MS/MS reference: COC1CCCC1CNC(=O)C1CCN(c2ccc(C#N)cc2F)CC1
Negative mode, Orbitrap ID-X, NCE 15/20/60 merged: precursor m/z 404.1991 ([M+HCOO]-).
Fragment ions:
44.9977	100
135.0359	13
358.1937	15
404.1993	2
